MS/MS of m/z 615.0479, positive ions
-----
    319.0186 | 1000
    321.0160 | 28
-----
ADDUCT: [2M+Na]+
FORMULA: C12H12N2O3S2
INSTRUMENT: Bruker timsTOF Pro 2
COLLISION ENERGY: 40 eV
CCS: 233.4
